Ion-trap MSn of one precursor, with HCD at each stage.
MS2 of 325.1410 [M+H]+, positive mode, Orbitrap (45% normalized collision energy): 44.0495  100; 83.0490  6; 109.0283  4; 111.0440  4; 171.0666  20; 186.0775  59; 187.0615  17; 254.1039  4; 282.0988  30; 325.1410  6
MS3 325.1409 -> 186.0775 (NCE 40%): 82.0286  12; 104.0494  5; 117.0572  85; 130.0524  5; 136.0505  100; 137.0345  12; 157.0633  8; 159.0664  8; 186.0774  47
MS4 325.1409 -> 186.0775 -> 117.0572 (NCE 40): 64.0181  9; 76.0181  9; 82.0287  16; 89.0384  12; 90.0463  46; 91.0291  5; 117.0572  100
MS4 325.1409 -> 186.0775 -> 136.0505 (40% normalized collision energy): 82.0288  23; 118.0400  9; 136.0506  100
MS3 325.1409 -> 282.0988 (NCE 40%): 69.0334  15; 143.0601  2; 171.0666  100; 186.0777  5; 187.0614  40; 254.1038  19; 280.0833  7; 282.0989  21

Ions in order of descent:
C16H17N6O2+ -(C7H9NO2)-> C9H8N5+
C16H17N6O2+ -(C2H5N)-> C14H12N5O2+
1. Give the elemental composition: C16H16N6O2
2. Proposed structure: c1cnn(-c2cc(-c3noc(C45CNCC4COC5)n3)ccn2)c1
